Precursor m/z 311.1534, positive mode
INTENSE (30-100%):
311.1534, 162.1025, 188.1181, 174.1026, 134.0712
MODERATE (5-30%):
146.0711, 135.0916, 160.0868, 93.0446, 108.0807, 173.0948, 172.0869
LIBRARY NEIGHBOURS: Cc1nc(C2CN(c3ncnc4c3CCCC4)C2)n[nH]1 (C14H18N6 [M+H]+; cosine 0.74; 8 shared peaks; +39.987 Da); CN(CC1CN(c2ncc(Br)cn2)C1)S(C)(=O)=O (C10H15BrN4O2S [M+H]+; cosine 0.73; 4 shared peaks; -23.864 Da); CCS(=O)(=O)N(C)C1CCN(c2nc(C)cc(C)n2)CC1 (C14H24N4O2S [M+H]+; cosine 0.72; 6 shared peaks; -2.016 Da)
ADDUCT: [M+H]+
NEUTRAL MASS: 310.1463
FORMULA: C14H22N4O2S
PRECURSOR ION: C14H23N4O2S+
GROUPS: sulfonamide; pyrimidine
NAME: N-methyl-N-{[1-(5,6,7,8-tetrahydroquinazolin-4-yl)azetidin-3-yl]methyl}methanesulfonamide
SMILES: CN(CC1CN(c2ncnc3c2CCCC3)C1)S(C)(=O)=O
INSTRUMENT: Orbitrap ID-X, MSn scans merged into one pseudo-MS2
COLLISION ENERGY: NCE 20/40/45/60 merged
